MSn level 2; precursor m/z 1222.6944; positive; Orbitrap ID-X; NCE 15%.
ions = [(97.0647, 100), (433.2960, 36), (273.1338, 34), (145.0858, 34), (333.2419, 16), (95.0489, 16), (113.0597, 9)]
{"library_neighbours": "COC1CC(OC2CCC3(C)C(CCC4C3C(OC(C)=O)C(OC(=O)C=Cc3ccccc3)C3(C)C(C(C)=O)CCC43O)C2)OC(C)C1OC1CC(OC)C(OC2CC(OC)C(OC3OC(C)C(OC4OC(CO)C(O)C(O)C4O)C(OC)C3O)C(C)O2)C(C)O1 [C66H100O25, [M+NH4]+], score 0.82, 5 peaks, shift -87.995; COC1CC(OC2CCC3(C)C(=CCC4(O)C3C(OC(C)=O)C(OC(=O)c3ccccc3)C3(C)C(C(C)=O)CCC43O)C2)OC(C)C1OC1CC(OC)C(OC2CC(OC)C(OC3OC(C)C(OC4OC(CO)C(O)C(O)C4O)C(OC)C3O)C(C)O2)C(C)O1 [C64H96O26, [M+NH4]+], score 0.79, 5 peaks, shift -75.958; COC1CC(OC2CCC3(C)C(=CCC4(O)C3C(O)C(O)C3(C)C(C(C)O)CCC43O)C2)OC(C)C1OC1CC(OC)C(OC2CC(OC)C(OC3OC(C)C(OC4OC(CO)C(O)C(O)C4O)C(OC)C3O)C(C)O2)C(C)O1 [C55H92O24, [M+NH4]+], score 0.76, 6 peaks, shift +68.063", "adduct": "[M+NH4]+", "formula": "C60H100O24", "precursor_ion": "C60H104NO24+", "fragments": "433.2960 C26H41O5+; 333.2419 C21H33O3+; 97.0647 C6H9O+", "class": "Steroids and steroid derivatives / Steroidal glycosides", "smiles": "CC=C(C)C(=O)OC(C)C1CCC2(O)C3CCC4CC(OC5CC(OC)C(OC6CC(OC)C(OC7CC(OC)C(OC8OC(C)C(OC9OC(CO)C(O)C(O)C9O)C(OC)C8O)C(C)O7)C(C)O6)C(C)O5)CCC4(C)C3C(O)C(O)C12C"}
